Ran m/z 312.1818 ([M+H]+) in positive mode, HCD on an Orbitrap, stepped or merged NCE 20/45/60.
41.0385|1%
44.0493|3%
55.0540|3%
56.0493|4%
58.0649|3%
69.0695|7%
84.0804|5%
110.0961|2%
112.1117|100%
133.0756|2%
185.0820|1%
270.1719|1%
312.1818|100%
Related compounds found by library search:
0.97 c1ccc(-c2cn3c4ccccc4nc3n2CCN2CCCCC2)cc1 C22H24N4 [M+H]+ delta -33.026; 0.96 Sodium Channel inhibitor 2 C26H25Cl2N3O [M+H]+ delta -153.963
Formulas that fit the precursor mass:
C17H21N5O (-0.3 ppm), C13H26FNO6 (+0.3 ppm), C9H25N7O3S (+1.8 ppm), C12H21F4N5 (+3.9 ppm), C14H27F2NO2S (+4.7 ppm); 10 CHNOPSFCl formulas within 5 ppm
Formula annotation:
C17H21N5O
Common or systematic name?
3-(5-METHYL-1,2,4-OXADIAZOL-3-YL)-1-[2-(PIPERIDIN-1-YL)ETHYL]-1H-INDAZOLE
Report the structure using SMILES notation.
Cc1nc(-c2nn(CCN3CCCCC3)c3ccccc23)no1
